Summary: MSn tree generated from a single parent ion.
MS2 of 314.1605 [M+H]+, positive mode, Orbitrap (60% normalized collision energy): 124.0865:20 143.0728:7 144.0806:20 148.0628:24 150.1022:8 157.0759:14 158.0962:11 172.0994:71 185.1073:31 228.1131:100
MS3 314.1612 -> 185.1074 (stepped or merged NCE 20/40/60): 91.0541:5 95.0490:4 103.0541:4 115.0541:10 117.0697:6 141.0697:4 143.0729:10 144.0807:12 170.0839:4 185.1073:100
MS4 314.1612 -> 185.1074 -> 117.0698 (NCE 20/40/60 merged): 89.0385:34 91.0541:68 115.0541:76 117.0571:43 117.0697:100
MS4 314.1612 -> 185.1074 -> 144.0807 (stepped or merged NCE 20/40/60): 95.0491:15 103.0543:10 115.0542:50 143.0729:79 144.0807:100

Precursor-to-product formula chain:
C16H20N5O2+ -(C4H7N3O2)-> C12H13N2+ -(C2H3N)-> C10H10N+
formula	C16H19N5O2
smiles	Cn1nccc1-c1ccc(CCNC(=O)N2CCNC2=O)cc1
